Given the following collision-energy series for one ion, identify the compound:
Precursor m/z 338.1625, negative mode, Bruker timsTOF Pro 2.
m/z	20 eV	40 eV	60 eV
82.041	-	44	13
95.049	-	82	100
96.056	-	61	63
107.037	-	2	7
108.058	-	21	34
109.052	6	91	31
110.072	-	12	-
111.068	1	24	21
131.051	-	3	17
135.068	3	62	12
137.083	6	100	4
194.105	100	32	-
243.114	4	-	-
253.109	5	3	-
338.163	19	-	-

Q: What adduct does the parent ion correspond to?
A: [M-H]-
Q: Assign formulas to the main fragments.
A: 194.105 C8H12N5O-, 137.083 C6H9N4-, 135.068 C6H7N4-, 131.051 C9H7O-, 111.068 C4H7N4-, 110.072 C5H8N3-, 109.052 C4H5N4-, 108.058 C5H6N3-
Q: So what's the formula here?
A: C18H21N5O2
Q: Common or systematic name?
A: N,3-dimethyl-7-[(2-methyl-1-benzofuran-3-yl)methyl]-5H,6H,7H,8H-[1,2,4]triazolo[4,3-a]pyrazine-6-carboxamide
Q: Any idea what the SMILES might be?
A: CNC(=O)C1Cn2c(C)nnc2CN1Cc1c(C)oc2ccccc12
